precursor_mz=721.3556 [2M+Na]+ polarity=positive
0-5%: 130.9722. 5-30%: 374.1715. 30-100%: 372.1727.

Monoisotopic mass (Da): 349.1824. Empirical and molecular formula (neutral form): C18H27N3O2S. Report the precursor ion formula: C36H54N6NaO4S2+. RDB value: 7. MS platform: Bruker timsTOF Pro 2. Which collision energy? stepped 20/40/60 eV. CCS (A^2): 268.1.
